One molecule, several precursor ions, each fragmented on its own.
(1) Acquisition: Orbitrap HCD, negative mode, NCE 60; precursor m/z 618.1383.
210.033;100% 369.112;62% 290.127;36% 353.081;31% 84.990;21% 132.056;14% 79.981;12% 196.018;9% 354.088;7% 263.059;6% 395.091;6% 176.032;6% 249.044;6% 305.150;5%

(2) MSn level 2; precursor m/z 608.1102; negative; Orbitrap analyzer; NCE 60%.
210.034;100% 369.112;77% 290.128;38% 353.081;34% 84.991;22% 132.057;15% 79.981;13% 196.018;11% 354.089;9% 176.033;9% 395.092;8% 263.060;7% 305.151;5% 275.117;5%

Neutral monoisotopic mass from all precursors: 573.1401 from 618.1383 as [M+HCOO]-, 573.1408 from 608.1102 as [M+Cl]-.
1. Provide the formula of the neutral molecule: C25H22F3N7O4S
2. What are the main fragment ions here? from the [M+Cl]- precursor, 176.033 C7H5F3NO-, 132.057 C7H6N3-, 84.991 CF3O-, 79.981 H2NO2S-
3. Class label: Amines
4. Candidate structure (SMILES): CN(c1ccc(NC(=O)Nc2ccc(OC(F)(F)F)cc2)cc1)c1ccnc(Nc2cccc(S(N)(=O)=O)c2)n1
